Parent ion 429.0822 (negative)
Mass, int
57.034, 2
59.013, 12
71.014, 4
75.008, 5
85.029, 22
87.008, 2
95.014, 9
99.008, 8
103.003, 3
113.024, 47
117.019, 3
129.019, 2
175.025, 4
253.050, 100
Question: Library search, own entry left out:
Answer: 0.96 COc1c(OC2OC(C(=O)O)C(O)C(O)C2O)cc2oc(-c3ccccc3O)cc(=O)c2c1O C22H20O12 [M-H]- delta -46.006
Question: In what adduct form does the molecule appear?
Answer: [M-H]-
Question: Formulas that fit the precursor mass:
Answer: C21H18O10 (-1.2 ppm), C26H14N4OS (+1.5 ppm), C13H16FN8O6P (-4.6 ppm); 158 CHNOPSFCl formulas within 5 ppm
Question: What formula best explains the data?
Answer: C21H18O10
Question: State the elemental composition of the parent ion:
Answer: C21H17O10-
Question: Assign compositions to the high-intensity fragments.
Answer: 253.050 C15H9O4-, 113.024 C5H5O3-, 85.029 C4H5O2-
Question: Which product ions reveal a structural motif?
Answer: 175.025 = glucuronate minus water, 113.024 = hexuronic-acid or hexose ring fragment, 59.013 = acetate or sugar cross-ring ion
Question: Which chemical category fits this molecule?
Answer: Flavonoid glycosides
Question: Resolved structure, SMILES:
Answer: O=C(O)C1OC(Oc2cc(O)c3c(=O)cc(-c4ccccc4)oc3c2)C(O)C(O)C1O
Question: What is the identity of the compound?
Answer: Chrysin 7-glucuronide
Question: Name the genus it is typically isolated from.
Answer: Scutellaria
Question: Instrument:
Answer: Orbitrap ID-X
Question: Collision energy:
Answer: NCE 30%
